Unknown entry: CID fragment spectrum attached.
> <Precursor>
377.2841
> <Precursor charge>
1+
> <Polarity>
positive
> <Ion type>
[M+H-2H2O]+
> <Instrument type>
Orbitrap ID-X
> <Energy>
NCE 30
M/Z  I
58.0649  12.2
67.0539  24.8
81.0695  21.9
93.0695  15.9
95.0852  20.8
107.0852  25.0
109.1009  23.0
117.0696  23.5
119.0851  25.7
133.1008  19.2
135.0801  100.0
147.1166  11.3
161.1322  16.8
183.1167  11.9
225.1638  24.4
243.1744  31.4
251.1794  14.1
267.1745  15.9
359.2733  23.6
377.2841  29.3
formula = C27H40O3
smiles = CC(C=CC(O)C1CC1)C1CCC2C1(C)CCCC21C2CC3=C(CC(O)CC3O)C21
name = suprasterol of calcipotriol
